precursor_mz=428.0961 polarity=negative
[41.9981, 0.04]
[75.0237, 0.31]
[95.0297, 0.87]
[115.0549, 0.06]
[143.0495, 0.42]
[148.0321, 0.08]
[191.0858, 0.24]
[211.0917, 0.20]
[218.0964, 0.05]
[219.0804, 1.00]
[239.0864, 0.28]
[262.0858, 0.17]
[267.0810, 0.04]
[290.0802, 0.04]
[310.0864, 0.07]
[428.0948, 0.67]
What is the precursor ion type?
[M-H]-
Which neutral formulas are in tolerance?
C25H19NO4S (-0.2 ppm), C19H18F3NO7 (-0.4 ppm), C22H20FNO5S (-2.9 ppm); 122 CHNOPSFCl formulas within 5 ppm
Formula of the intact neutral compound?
C22H20FNO5S
What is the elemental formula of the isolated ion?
C22H19FNO5S-
Inferred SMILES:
Cc1ccc(C(O)=C2C(=O)C(=O)N(C3CCS(=O)(=O)C3)C2c2ccccc2F)cc1
MS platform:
Orbitrap ID-X, MSn scans merged into one pseudo-MS2
Energy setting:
NCE 20/40/45/60 merged
